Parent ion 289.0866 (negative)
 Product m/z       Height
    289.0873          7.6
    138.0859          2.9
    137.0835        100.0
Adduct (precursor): [M-H]-. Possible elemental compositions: C9H12F2N6O3 (-0.1 ppm), C14H15ClN4O (+1.5 ppm), C8H20Cl2N4O3 (+9.1 ppm); 50 CHNOPSFCl formulas within 10 ppm. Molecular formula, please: C14H15ClN4O. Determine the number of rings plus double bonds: 9. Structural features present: amide, benzene ring, pyrrolidine, aryl chloride. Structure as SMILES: C(C(=O)N1CCC(c2nnc[nH]2)C1)c1ccc(Cl)cc1. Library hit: 2-(4-chlorophenyl)-1-[3-(4H-1,2,4-triazol-3-yl)pyrrolidin-1-yl]ethan-1-one. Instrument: Bruker timsTOF Pro 2. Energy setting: 20 eV. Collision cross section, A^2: 170.8.
